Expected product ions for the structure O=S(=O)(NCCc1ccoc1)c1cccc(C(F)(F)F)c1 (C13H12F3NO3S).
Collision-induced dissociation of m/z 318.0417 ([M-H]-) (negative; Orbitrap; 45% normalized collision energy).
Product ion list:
63.962 (5, O2S-), 64.970 (18, HO2S-), 108.045 (6, C6H6NO-), 145.026 (47, C7H4F3-), 160.037 (37), 161.021 (6), 174.022 (3, C6H8NO3S-), 189.016 (2), 194.060 (2), 208.988 (100), 223.999 (43), 254.079 (3), 318.041 (15, C13H11F3NO3S-)
